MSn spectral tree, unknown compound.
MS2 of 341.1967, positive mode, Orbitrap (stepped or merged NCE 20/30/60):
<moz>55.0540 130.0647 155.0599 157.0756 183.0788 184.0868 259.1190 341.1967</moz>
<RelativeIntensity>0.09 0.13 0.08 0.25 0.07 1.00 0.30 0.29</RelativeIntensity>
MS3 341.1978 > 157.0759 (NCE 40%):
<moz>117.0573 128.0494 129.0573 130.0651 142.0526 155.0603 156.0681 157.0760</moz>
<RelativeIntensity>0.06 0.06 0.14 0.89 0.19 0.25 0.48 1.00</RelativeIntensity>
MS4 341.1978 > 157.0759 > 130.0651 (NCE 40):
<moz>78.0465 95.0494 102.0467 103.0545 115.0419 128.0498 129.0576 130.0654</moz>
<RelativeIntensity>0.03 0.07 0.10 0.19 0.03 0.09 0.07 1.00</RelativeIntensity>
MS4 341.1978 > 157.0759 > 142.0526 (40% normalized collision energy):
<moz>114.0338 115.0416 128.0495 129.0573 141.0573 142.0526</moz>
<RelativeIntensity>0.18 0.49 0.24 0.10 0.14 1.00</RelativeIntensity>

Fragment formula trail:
C19H25N4O2+ -(C9H16N2O2)-> C10H9N2+ -(CHN)-> C9H8N+
C19H25N4O2+ -(C9H16N2O2)-> C10H9N2+ -(CH3)-> C9H6N2+
1. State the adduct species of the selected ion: [M+H]+
2. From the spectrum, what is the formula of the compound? C19H24N4O2
3. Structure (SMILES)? O=C(COC1CCCCC1)N1CCc2[nH]cnc2C1c1cccnc1
